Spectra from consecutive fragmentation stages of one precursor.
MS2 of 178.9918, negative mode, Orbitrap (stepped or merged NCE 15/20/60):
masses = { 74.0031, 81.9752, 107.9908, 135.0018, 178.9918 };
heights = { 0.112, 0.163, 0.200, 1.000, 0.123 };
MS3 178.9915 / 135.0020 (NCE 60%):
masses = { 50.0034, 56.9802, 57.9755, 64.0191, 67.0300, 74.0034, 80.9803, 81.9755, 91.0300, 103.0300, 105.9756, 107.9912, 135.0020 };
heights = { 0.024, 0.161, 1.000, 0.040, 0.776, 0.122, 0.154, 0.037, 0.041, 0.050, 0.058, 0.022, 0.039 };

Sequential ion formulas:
C7H3N2O2S-, minus CO2 gives C6H3N2S-
- Determine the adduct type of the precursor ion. [M-H]-
- Which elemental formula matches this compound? C7H4N2O2S
- What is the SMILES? O=C(O)c1ncnc2sccc12
